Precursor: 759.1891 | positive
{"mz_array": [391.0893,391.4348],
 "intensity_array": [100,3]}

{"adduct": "[2M+Na]+", "neutral_mass": "368.0995", "formula": "C20H17FN2O2S", "instrument": "Bruker timsTOF Pro 2", "collision_energy": "20 eV", "ccs": "271.1"}
